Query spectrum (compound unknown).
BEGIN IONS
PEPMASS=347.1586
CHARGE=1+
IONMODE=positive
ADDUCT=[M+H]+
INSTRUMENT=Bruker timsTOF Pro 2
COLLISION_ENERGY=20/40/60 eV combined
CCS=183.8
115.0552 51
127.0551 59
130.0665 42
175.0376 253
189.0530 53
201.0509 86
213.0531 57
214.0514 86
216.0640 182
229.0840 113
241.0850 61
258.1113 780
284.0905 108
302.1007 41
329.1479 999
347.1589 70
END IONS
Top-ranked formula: C16H21F3N2O3. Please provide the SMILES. CCNC(=O)N1CCC(O)(Cc2ccc(OC(F)(F)F)cc2)CC1. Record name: N-ethyl-4-hydroxy-4-{[4-(trifluoromethoxy)phenyl]methyl}piperidine-1-carboxamide.
